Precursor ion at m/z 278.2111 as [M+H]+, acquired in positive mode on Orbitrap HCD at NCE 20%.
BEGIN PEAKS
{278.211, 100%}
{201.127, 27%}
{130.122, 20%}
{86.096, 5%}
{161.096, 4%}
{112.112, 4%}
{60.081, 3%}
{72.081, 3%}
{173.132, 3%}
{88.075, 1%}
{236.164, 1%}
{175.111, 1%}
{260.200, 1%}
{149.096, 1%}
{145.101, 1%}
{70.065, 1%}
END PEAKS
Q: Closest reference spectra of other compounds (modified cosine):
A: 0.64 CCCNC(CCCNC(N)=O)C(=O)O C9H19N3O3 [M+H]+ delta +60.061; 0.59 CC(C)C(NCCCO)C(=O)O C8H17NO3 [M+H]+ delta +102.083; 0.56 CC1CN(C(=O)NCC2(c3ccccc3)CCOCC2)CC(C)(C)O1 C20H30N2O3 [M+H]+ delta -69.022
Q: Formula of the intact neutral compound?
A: C17H27NO2
Q: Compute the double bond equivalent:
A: 5
Q: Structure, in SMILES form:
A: Cc1ccc(OCC(O)C(C)NC(C)C)c2c1CCC2
Q: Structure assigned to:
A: Zenidolol
